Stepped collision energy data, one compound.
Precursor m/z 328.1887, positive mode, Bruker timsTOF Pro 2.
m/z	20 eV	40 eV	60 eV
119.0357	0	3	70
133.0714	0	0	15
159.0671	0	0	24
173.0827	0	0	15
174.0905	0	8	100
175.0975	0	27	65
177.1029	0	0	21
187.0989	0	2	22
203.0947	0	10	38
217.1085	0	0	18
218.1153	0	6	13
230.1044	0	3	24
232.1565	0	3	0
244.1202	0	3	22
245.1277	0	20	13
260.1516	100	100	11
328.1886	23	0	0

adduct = [M+H]+
fragments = 260.1516 C13H18N5O+, 245.1277 C12H15N5O+, 244.1202 C12H14N5O+, 230.1044 C11H12N5O+, 217.1085 C11H13N4O+, 203.0947 C10H11N4O+, 187.0989 C10H11N4+, 175.0975 C9H11N4+
formula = C16H21N7O
smiles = CN(CCn1cccn1)C(=O)c1cc(C(C)(C)C)n2ncnc2n1
